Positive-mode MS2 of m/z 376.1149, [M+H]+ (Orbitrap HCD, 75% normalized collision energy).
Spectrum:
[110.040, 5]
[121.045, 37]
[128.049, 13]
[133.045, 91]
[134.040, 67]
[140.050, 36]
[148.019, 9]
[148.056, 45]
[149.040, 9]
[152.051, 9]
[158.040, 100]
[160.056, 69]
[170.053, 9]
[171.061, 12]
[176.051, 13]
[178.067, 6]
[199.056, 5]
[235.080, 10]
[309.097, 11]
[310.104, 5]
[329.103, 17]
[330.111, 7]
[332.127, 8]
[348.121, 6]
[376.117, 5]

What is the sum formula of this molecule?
C23H15F2NO2
Chemotaxonomic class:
Organoheterocyclic compounds > Quinolines and derivatives > Phenylquinolines
Substance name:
Brequinar
What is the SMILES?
Cc1c(-c2ccc(-c3ccccc3F)cc2)nc2ccc(F)cc2c1C(=O)O
